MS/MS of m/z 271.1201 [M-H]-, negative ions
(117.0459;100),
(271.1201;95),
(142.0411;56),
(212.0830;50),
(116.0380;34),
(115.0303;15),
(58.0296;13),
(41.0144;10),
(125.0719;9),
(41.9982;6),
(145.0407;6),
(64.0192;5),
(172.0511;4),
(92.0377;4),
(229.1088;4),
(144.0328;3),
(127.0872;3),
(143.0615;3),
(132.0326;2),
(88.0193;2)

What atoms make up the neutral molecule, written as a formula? C14H16N4O2. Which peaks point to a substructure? 41.9982 = cyanate. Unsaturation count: 9. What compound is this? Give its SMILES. CC(=O)NC1CCN(C(=O)c2ccc3nc[nH]c3c2)C1. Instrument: Orbitrap ID-X, MSn scans merged into one pseudo-MS2. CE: merged NCE 20/40/45/60.
